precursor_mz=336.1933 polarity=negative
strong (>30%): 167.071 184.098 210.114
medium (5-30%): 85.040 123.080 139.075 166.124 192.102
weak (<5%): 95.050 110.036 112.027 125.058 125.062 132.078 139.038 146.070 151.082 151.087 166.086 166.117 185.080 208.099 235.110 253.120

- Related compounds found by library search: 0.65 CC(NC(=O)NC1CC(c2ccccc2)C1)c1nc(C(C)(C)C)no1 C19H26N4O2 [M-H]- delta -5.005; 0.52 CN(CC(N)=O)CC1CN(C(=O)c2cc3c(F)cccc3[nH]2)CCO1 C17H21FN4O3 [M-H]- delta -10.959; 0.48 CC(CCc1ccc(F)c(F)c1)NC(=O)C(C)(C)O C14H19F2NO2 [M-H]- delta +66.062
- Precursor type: [M-H]-
- What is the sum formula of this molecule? C17H27N3O4
- Which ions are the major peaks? 210.114 C11H16NO3-, 184.098 C9H14NO3-, 167.071 C9H11O3-
- Groups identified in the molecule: carboxylic acid, amide
- Proposed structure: CC(NC(=O)CC1CCC(C(=O)O)CC1)c1nc(C(C)(C)C)no1
- MS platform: Bruker timsTOF Pro 2
- Which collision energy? 40 eV
- Collision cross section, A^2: 189.7
